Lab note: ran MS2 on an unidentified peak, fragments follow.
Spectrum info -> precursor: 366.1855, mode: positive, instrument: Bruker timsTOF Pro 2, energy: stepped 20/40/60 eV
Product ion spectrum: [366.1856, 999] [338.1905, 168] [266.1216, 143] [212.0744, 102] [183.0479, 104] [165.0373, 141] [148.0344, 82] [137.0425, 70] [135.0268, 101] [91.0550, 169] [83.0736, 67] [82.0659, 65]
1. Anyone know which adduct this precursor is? [M+H]+
2. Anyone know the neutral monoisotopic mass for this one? 365.1773
3. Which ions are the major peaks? 338.1905 C17H28N3O2S+; 266.1216 C14H20NO2S+; 183.0479 C9H11O2S+; 165.0373 C9H9OS+; 91.0550 C7H7+
4. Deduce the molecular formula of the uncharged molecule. C18H27N3O3S
5. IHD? 7
6. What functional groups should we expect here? lactam; secondary amine; sulfonamide; benzene ring; piperidine; piperazine
7. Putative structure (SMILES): CC(C)c1ccccc1S(=O)(=O)N1CCCC(N2CCNCC2=O)C1
